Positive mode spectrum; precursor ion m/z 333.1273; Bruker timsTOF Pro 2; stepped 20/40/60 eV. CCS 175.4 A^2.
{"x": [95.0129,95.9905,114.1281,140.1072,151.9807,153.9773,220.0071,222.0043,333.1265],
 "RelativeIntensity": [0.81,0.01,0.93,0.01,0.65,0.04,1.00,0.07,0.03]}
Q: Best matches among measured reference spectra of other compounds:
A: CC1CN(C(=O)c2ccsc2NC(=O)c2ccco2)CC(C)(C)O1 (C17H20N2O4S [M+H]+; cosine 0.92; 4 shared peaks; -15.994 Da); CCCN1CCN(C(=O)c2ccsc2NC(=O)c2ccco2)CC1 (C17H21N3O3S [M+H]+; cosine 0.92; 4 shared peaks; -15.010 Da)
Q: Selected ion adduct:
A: [M+H]+
Q: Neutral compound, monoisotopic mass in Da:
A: 332.1195
Q: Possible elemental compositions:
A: C17H20N2O3S (+1.7 ppm), C16H25ClO3S (-3.8 ppm), C14H24N2O3S2 (-8.5 ppm); 73 CHNOPSFCl formulas within 10 ppm
Q: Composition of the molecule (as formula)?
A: C17H20N2O3S
Q: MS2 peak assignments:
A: 220.0071 C10H6NO3S+, 151.9807 C6H2NO2S+, 114.1281 C7H16N+, 95.0129 C5H3O2+
Q: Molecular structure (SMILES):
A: C1CCCCN(C(=O)c2sccc2NC(=O)c2ccoc2)CC1
